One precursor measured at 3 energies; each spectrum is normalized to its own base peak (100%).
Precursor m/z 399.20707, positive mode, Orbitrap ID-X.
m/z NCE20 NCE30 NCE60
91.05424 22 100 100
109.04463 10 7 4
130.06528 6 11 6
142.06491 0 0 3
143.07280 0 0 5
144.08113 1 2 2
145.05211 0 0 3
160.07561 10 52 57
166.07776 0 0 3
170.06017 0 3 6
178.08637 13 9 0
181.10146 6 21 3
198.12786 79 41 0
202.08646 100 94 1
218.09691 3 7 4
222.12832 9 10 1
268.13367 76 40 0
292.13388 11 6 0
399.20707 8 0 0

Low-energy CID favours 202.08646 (C12H12NO2+), whereas high-energy CID favours 91.05424 (C7H7+).
Adduct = [M+H]+
Fragments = 292.13388 C19H18NO2+, 268.13367 C17H18NO2+, 202.08646 C12H12NO2+, 198.12786 C14H16N+, 181.10146 C14H13+, 178.08637 C10H12NO2+, 160.07561 C10H10NO+, 130.06528 C9H8N+
Formula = C26H26N2O2
Smiles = COC(=O)C(Cc1c[nH]c2ccccc12)N(Cc1ccccc1)Cc1ccccc1
Name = TRPM8 antagonist 2
